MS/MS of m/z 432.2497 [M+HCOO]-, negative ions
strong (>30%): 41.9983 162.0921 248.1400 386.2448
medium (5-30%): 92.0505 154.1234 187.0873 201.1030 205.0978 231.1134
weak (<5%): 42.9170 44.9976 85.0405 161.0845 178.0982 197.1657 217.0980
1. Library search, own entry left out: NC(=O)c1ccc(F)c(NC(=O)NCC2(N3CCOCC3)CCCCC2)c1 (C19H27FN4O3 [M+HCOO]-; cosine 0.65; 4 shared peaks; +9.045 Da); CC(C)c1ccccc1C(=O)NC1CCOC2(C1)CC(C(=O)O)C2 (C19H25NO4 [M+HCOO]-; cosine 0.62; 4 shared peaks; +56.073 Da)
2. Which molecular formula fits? C22H33N3O3
3. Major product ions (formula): 386.2448 C22H32N3O3-, 248.1400 C13H18N3O2-, 162.0921 C10H12NO-
4. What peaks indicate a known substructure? 41.9983 = cyanate
5. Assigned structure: CC(C)C(=O)Nc1ccc(C(=O)NCCNC(=O)CCC2CCCCC2)cc1
6. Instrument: Orbitrap ID-X, MSn scans merged into one pseudo-MS2
7. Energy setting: merged NCE 15/20/40/60
